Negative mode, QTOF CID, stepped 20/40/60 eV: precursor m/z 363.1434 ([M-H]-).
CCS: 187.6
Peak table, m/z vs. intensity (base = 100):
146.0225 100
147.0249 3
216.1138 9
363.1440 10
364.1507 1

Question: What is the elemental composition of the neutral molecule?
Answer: C18H19F3N4O
Question: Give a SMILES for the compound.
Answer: O=C(NC1CCN(Cc2ccncc2)CC1)c1cccnc1C(F)(F)F
